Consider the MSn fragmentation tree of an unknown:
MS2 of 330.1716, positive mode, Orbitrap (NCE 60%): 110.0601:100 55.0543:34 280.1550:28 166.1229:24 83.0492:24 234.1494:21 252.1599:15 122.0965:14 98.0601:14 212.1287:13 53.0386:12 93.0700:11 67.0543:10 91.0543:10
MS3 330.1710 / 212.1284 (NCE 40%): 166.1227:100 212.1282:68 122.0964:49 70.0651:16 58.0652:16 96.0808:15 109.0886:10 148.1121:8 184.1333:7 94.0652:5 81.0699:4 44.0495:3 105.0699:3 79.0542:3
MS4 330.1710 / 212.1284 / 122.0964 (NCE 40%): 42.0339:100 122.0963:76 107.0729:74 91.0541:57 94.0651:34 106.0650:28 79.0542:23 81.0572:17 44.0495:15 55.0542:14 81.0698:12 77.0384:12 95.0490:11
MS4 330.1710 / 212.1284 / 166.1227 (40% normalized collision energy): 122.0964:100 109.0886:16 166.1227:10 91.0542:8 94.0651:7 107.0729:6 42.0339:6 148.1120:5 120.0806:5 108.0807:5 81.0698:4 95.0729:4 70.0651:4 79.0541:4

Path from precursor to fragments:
C16H25FNO5+, minus C5H7FO2 gives C11H18NO3+, minus C3H6O3 gives C8H12N+
C16H25FNO5+, minus C5H7FO2 gives C11H18NO3+, minus CH2O2 gives C10H16NO+
adduct: [M+H]+
formula: C16H24FNO5
smiles: O=C(O)C1CCC(C2CCN(C(=O)C3(F)CCOCC3)CC2)O1
